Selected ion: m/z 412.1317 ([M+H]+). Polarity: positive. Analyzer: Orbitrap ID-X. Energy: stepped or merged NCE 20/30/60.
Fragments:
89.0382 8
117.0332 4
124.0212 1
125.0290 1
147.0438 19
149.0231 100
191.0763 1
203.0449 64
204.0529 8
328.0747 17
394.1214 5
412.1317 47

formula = C21H21N3O4S
smiles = CCCCC(=O)Nc1ccc(SCc2nnc(-c3ccc4c(c3)OCO4)o2)cc1
name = N-[4-({[5-(2H-1,3-BENZODIOXOL-5-YL)-1,3,4-OXADIAZOL-2-YL]METHYL}SULFANYL)PHENYL]PENTANAMIDE
